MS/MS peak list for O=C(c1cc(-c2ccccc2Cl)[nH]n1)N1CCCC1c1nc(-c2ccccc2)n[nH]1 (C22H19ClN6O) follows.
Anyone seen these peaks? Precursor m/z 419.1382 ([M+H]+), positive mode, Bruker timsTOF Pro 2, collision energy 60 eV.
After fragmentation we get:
strong (>30%): 205.0168 [C10H6ClN2O+]
medium (5-30%): 78.0346 [C5H4N+] 95.0611 104.0502 146.0717 [C8H8N3+] 149.0157 150.0111 198.1030 [C12H12N3+]
weak (<5%): 183.0795 186.1031 [C11H12N3+] 196.0874 [C12H10N3+] 223.0275
CCS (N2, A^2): 206.0
